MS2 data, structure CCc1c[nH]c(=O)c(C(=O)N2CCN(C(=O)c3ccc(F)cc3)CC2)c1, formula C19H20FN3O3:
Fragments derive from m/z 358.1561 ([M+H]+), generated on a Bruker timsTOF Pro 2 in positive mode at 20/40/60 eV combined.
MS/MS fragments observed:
67.0552  2%, 77.0398  3%, 94.0659  5%, 95.0299  10%, 122.0607  12%, 123.0248  26%, 150.0557  100%, 209.1089  8%, 358.1567  34%
Ion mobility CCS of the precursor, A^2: 183.2
